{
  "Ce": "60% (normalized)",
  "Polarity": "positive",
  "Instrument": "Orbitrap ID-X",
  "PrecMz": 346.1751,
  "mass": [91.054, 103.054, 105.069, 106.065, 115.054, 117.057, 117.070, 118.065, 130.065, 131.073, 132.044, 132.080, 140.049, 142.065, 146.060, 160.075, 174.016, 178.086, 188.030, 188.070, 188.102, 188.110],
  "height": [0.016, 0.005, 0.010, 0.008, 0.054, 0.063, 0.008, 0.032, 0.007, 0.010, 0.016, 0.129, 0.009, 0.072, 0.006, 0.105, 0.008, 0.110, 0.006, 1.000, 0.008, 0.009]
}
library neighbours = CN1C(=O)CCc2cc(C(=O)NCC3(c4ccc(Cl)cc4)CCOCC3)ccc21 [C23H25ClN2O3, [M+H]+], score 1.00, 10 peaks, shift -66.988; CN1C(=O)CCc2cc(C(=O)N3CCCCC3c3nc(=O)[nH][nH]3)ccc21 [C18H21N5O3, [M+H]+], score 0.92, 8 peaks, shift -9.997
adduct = [M+H]+
formula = C18H23N3O4
fragments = 188.070 C11H10NO2+; 178.086 C10H12NO2+; 160.075 C10H10NO+; 142.065 C10H8N+; 132.080 C9H10N+
smiles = CC(=O)NCC1CN(C(=O)c2ccc3c(c2)CCC(=O)N3C)CCO1
